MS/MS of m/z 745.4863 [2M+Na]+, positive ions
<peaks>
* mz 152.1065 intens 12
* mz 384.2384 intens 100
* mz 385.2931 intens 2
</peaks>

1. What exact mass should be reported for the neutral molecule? 361.2478
2. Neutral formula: C19H31N5O2
3. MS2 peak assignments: 152.1065 C9H14NO+
4. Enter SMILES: CCc1cc(N2CCC(NC(=O)N3CCCCC3CCO)CC2)ncn1
5. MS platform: Bruker timsTOF Pro 2
6. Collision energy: 40 eV
7. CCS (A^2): 271.9
